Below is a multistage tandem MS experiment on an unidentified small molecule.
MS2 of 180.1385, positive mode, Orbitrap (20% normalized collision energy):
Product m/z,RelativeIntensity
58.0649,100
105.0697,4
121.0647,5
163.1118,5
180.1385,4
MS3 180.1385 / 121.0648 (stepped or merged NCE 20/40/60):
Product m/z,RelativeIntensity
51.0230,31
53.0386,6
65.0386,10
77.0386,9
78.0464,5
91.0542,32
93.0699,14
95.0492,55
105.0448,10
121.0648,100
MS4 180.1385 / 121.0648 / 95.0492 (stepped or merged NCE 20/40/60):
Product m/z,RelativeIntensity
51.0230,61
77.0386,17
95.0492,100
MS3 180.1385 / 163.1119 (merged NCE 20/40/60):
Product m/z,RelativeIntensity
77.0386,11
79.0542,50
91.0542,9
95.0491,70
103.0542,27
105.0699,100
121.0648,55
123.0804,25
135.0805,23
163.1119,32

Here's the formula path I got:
C11H18NO+, minus C3H9N gives C8H9O+, minus C2H2 gives C6H7O+
C11H18NO+, minus H3N gives C11H15O+
Question: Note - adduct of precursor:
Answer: [M+H]+
Question: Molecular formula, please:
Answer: C11H17NO
Question: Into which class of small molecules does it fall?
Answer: Phenol ethers
Question: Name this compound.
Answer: Mexiletine
Question: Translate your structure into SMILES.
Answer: Cc1cccc(C)c1OCC(C)N
